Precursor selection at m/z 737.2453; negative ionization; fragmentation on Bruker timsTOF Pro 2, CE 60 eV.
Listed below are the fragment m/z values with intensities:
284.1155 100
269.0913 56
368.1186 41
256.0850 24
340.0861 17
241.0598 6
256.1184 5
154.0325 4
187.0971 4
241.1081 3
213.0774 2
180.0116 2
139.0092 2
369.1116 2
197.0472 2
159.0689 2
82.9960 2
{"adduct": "[2M-H]-", "formula": "C18H19N5O2S", "smiles": "CN(CC(=O)Nc1ccc2nnc(C3CCC3)n2c1)C(=O)c1cccs1"}
